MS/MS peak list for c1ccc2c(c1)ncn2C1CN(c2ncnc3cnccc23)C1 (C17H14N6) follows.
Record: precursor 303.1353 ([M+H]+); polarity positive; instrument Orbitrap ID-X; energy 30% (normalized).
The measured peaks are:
56.049 = 5 (C3H6N+)
130.040 = 7 (C7H4N3+)
131.060 = 2 (C8H7N2+)
145.076 = 5 (C9H9N2+)
158.071 = 2 (C9H8N3+)
159.067 = 5 (C8H7N4+)
185.082 = 100 (C10H9N4+)
303.135 = 18 (C17H15N6+)
